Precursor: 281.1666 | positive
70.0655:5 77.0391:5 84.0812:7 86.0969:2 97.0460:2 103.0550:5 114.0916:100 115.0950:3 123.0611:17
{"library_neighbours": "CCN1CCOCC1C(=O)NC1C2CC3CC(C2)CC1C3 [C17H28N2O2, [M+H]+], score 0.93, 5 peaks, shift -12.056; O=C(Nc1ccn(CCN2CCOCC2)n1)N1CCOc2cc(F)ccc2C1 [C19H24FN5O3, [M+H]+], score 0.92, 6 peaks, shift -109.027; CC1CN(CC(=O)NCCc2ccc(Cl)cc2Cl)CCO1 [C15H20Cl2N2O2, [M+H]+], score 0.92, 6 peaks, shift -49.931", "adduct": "[M+H]+", "formula": "C15H21FN2O2", "fragments": "123.0611 C8H8F+, 114.0916 C6H12NO+, 84.0812 C5H10N+, 77.0391 C6H5+, 70.0655 C4H8N+", "diagnostic_ions": "77.0391 = phenyl", "groups": "amide; tertiary amine; benzene ring; morpholine; aryl fluoride", "smiles": "Cc1cc(CNC(=O)C(C)N2CCOCC2)ccc1F", "instrument": "Bruker timsTOF Pro 2", "collision_energy": "60 eV", "ccs": "170.6"}
